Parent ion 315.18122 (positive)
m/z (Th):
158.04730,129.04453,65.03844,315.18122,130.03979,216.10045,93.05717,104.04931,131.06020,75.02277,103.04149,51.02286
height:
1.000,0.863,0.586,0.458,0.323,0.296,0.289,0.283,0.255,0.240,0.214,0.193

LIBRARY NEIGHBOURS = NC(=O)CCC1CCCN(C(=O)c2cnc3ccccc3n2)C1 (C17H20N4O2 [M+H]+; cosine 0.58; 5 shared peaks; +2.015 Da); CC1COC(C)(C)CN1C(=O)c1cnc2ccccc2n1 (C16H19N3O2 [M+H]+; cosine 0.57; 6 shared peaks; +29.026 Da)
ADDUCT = [M+H]+
NEUTRAL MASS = 314.1743
CANDIDATE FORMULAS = C17H22N4O2 (-1.1 ppm), C16H26O6 (+3.2 ppm), C14H23FN4O3 (-4.7 ppm); 16 CHNOPSFCl formulas within 5 ppm
FORMULA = C17H22N4O2
FRAGMENTS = 216.10045 C11H12N4O+, 129.04453 C8H5N2+, 104.04931 C7H6N+, 93.05717 C6H7N+, 65.03844 C5H5+
GROUPS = amide; methoxy; aniline nitrogen; benzene ring; pyrimidine
SMILES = n1c(Nc2ccc(NC(=O)CC(C)C)cc2)cc(OC)nc1C
INSTRUMENT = Orbitrap ID-X, MSn scans merged into one pseudo-MS2
COLLISION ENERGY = NCE 20/40/60 merged
